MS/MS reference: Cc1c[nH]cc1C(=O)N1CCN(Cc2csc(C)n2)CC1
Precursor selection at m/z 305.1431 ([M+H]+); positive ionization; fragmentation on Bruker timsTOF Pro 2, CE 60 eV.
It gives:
BEGIN PEAKS
70.9952 : 32
78.0334 : 2
80.0497 : 22
85.0764 : 2
108.0448 : 100
112.0216 : 44
END PEAKS
